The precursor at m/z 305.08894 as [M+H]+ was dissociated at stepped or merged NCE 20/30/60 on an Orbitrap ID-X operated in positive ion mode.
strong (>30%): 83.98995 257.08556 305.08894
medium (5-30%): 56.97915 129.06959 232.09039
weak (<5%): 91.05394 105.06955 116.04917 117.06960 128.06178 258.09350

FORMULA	C14H16N4S2
SMILES	C(CCc1ccccc1)c1nn2c(CSC)nnc2s1
